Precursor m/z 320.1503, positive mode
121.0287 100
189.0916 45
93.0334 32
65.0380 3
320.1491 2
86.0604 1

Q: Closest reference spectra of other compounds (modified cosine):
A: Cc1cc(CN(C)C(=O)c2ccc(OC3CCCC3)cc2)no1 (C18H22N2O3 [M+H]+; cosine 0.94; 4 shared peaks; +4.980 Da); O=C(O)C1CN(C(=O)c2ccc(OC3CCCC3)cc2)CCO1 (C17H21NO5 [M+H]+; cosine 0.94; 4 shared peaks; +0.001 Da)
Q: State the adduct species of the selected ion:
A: [M+H]+
Q: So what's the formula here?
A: C17H21NO5
Q: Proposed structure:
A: CC(C)=CCOc1cccc(C(=O)N2CCOCC2C(=O)O)c1
Q: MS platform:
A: Bruker timsTOF Pro 2
Q: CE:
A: 20/40/60 eV combined
Q: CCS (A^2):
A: 178.9
